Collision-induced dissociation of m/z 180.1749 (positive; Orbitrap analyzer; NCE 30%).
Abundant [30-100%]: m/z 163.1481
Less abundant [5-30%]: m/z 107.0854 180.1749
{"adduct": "[M+H]+", "candidate_formulas": "C12H21N (+1.2 ppm)", "formula": "C12H21N", "smiles": "CC12CC3CC(C)(C1)CC(N)(C3)C2", "name": "Memantine"}
